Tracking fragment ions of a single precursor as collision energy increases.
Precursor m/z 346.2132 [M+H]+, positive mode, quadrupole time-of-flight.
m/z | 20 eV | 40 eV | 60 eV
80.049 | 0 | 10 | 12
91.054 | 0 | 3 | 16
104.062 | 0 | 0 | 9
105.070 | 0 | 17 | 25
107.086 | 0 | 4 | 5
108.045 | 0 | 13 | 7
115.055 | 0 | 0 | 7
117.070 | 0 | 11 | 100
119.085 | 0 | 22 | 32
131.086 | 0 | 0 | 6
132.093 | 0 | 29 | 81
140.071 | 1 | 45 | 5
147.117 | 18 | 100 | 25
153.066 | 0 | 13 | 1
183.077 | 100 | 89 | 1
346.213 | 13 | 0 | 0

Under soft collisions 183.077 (C8H11N2O3+) leads; under hard collisions 117.070 (C9H9+) leads.
1. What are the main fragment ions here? 183.077 C8H11N2O3+, 153.066 C7H9N2O2+, 147.117 C11H15+, 132.093 C10H12+, 119.085 C9H11+, 117.070 C9H9+, 105.070 C8H9+, 91.054 C7H7+
2. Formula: C19H27N3O3
3. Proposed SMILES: COCCn1cc(CNCc2ccc(C(C)(C)C)cc2)c(=O)[nH]c1=O
